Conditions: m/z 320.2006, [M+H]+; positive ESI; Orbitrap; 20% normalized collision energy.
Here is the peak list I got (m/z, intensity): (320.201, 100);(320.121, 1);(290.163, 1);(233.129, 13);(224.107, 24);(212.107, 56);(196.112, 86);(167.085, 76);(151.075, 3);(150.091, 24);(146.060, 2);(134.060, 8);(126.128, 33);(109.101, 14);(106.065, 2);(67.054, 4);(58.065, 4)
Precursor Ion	C22H26NO+
Formula	C22H25NO
Rdbe	11
Smiles	O=C(NCCC1=CCCCC1)C(c1ccccc1)c1ccccc1
